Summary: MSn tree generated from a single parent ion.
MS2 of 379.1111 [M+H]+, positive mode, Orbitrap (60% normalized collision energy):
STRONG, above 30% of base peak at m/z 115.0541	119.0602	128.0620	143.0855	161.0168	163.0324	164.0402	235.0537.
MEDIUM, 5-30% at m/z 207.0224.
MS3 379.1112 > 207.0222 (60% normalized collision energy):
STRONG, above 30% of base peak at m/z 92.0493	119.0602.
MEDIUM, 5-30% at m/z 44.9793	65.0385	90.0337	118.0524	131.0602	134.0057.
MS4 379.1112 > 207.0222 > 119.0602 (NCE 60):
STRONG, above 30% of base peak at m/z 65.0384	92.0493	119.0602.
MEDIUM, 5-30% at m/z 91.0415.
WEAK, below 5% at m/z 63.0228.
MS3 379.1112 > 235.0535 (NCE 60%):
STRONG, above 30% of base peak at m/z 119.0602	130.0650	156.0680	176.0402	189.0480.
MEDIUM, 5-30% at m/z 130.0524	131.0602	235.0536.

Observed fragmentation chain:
C21H19N2O3S+ -(C12H12O)-> C9H7N2O2S+ -(C2O2S)-> C7H7N2+
C21H19N2O3S+ -(C10H8O)-> C11H11N2O2S+
Formula	C21H18N2O3S
Smiles	O=C(O)Cn1c(SCCOc2cccc3ccccc23)nc2ccccc21
